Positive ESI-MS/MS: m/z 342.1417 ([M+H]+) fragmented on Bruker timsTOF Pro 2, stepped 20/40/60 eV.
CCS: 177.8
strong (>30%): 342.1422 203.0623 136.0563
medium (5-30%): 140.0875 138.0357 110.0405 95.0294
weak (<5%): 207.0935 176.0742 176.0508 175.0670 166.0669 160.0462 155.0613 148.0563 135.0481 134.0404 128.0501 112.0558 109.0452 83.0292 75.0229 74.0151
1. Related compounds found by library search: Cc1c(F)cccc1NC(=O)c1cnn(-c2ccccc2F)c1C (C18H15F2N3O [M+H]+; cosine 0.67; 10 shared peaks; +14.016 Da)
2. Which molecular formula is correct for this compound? C19H17F2N3O
3. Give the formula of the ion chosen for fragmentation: C19H18F2N3O+
4. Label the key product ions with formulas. 203.0623 C11H8FN2O+; 140.0875 C8H11FN+; 138.0357 C7H5FNO+; 110.0405 C6H5FN+; 95.0294 C6H4F+
5. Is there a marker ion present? 109.0452 = fluorobenzyl
6. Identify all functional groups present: amide, benzene ring, pyrazole, aryl fluoride
7. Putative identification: N-ethyl-1-(2-fluorophenyl)-N-(3-fluorophenyl)-5-methyl-1H-pyrazole-4-carboxamide
8. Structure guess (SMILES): CCN(C(=O)c1cnn(-c2ccccc2F)c1C)c1cccc(F)c1
